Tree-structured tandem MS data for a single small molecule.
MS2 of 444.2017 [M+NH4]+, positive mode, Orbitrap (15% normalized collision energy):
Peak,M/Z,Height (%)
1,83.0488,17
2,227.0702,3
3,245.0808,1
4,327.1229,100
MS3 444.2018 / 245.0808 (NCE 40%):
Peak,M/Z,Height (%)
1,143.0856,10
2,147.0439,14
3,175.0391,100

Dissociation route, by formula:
C24H30NO7+, minus C10H17NO3 gives C14H13O4+
formula	C24H26O7
class	Phenylpropanoids and polyketides > Coumarins and derivatives > Pyranocoumarins
smiles	CC(C)=CC(=O)OC1c2c(ccc3ccc(=O)oc23)OC(C)(C)C1OC(=O)C=C(C)C
name	[8,8-dimethyl-9-(3-methylbut-2-enoyloxy)-2-oxo-9,10-dihydropyrano[2,3-f]chromen-10-yl] 3-methylbut-2-enoate
